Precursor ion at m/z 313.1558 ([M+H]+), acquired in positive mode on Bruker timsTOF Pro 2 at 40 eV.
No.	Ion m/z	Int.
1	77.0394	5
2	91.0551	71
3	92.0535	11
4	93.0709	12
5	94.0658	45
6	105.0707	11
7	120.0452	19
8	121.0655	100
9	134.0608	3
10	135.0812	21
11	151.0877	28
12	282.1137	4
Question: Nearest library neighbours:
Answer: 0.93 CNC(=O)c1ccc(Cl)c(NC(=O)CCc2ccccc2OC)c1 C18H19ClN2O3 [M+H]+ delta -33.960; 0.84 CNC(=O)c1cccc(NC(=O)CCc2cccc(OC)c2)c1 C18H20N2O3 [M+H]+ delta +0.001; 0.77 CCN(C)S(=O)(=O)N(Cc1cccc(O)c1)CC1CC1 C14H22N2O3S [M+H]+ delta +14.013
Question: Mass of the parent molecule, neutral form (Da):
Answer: 312.1474
Question: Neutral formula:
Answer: C18H20N2O3
Question: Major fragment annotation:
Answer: 151.0877 C8H11N2O+, 135.0812 C9H11O+, 121.0655 C8H9O+, 120.0452 C7H6NO+, 105.0707 C8H9+, 94.0658 C6H8N+, 93.0709 C7H9+, 91.0551 C7H7+
Question: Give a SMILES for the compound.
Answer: CNC(=O)c1cccc(NC(=O)CCc2ccccc2OC)c1
